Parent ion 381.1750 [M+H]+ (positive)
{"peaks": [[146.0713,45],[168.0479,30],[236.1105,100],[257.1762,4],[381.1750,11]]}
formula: C21H24N4OS
smiles: C1CCC(N(CCn2ccc(-c3ccncc3)n2)C(=O)Cc2cccs2)C1
instrument: Orbitrap ID-X
collision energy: NCE 30%
